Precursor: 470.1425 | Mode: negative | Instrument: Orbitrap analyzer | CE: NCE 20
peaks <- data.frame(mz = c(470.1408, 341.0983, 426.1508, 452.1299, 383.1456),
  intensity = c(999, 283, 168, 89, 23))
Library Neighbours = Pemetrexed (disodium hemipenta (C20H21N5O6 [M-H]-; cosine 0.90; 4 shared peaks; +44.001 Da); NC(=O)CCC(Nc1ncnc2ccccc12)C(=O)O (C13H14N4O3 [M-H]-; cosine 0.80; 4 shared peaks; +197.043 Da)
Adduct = [M-H]-
Neutral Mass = 471.1502
Candidate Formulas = C20H21N7O7 (-1.0 ppm), C20H24ClF2N5O4 (+2.7 ppm), C21H31ClN3O3PS (-3.1 ppm), C18H34NO7PS2 (-3.5 ppm); 146 CHNOPSFCl formulas within 5 ppm
Formula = C20H21N7O7
Smiles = O=c1nc(N)[nH]c2c1N1C(=O)N(c3ccc(C(=O)NC(CCC(=O)O)C(=O)O)cc3)CC1CN2
